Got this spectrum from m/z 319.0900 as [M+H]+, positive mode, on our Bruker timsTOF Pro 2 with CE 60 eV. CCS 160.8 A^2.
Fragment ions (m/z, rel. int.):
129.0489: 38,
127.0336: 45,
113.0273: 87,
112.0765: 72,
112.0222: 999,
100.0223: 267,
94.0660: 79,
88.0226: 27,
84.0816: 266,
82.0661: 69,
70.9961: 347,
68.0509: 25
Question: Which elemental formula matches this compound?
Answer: C11H18N4O3S2
Question: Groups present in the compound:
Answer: amide; sulfonamide; piperidine; thiazole
Question: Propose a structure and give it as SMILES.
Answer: Cc1ncc(CNC(=O)C2CCN(S(N)(=O)=O)CC2)s1
